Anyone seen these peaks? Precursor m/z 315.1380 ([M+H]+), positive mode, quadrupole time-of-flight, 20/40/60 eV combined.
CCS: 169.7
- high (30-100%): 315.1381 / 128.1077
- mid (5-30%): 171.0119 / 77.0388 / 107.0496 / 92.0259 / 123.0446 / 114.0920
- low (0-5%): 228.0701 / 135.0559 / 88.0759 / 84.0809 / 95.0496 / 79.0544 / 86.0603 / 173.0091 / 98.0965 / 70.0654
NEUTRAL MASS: 314.1300
FORMULA: C14H22N2O4S
RDBE: 5
SMILES: COc1ccc(S(=O)(=O)NCC(C)N2CCOCC2)cc1
